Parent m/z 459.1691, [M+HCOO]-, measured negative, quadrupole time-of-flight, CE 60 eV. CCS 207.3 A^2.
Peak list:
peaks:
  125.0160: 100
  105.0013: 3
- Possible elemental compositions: C23H27ClN2O3 (-0.3 ppm), C16H32ClFN4OS2 (+4.6 ppm), C14H28FN4O7P (+7.1 ppm); 141 CHNOPSFCl formulas within 10 ppm
- Formula: C23H27ClN2O3
- Determine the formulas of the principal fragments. 125.0160 C7H6Cl-
- For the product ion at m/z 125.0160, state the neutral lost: C17H22N2O5
- Top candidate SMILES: C1CC2(CCO1)CN(C(=O)NC(Cc1ccccc1Cl)c1ccccc1)CCO2
